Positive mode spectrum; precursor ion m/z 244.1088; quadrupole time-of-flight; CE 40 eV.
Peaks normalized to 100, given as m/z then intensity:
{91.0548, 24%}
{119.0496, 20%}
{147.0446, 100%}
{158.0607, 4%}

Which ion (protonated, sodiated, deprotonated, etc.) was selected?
[M+H]+
Formula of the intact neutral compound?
C13H13N3O2
Fragment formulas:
147.0446 C9H7O2+, 119.0496 C8H7O+, 91.0548 C7H7+
Enter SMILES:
c1(NC(=O)c2ccc3c(c2)CCO3)cnn(C)c1
